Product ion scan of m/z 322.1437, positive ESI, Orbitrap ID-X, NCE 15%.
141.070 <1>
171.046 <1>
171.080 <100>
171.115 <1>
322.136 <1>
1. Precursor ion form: [M+H]+
2. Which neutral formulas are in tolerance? C20H19NO3 (-0.2 ppm), C12H20F5NO3 (+0.3 ppm), C18H21F2NS (+0.5 ppm), C15H19F4NO2 (+3.8 ppm), C15H28ClNS2 (+3.9 ppm); 21 CHNOPSFCl formulas within 5 ppm
3. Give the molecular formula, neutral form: C20H19NO3
4. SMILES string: C1Oc2ccc(CNCc3c(OC)ccc4ccccc34)cc2O1
